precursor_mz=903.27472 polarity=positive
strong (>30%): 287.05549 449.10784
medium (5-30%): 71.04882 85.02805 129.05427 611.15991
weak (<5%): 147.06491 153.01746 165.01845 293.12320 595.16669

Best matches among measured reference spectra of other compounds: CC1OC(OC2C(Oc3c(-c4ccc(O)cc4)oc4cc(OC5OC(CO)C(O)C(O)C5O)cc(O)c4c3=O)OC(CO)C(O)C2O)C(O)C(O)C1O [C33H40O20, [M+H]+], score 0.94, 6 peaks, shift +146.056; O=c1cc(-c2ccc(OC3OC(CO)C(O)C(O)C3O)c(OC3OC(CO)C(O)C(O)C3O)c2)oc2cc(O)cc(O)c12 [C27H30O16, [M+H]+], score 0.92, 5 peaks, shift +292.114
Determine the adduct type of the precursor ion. [M+H]+
Neutral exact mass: 902.2692
Formula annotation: C39H50O24
In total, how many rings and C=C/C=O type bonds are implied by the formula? 15
What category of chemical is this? Phenylpropanoids and polyketides > Flavonoids > Flavonoid glycosides
Give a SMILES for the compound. CC1OC(OCC2OC(Oc3c(-c4ccc(O)cc4)oc4cc(OC5OC(CO)C(O)C(O)C5OC5OC(C)C(O)C(O)C5O)cc(O)c4c3=O)C(O)C(O)C2O)C(O)C(O)C1O
Instrument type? Orbitrap ID-X
Energy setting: stepped or merged NCE 15/20/60
